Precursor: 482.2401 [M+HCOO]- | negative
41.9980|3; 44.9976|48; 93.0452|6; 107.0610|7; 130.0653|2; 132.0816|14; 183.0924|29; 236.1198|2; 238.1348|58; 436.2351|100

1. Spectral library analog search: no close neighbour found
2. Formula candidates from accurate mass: C24H31N5O3 (-1.8 ppm), C18H36ClN5O5 (+3.2 ppm), C19H34F3N5OS (-3.9 ppm); 37 CHNOPSFCl formulas within 5 ppm
3. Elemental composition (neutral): C24H31N5O3
4. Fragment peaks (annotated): 436.2351 C24H30N5O3-, 238.1348 C15H16N3-, 132.0816 C9H10N-, 107.0610 C6H7N2-, 93.0452 C5H5N2-, 44.9976 CHO2-, 41.9980 CNO-
5. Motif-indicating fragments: 41.9980 = cyanate
6. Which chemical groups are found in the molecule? amide; secondary amine; carbamate; benzene ring; pyridine; piperidine; piperazine
7. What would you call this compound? ETHYL 4-[2-(3-PHENYLPIPERAZIN-1-YL)PYRIDINE-4-AMIDO]PIPERIDINE-1-CARBOXYLATE
8. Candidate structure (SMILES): CCOC(=O)N1CCC(NC(=O)c2ccnc(N3CCNC(c4ccccc4)C3)c2)CC1
9. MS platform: Orbitrap ID-X
10. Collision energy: merged NCE 15/20/60
